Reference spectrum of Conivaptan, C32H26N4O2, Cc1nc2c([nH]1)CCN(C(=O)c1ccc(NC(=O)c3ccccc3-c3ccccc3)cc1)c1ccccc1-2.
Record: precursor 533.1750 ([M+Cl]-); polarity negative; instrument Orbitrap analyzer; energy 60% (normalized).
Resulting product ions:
strong (>30%): 198.1030 [C12H12N3-] 343.1184 [C20H15N4O2-]
medium (5-30%): 224.0818
